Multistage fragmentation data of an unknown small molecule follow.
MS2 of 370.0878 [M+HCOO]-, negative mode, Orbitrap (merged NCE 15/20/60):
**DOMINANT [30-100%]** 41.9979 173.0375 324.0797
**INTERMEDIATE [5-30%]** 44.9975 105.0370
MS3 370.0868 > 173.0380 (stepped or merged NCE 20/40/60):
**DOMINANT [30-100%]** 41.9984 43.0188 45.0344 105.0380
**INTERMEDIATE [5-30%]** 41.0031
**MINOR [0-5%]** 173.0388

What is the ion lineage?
C15H17FN3O5S- -(C9H8FNO3)-> C6H9N2O2S-
1. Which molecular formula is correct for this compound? C14H16FN3O3S
2. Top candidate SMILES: CCOCCSc1nnc(CNC(=O)c2ccc(F)cc2)o1
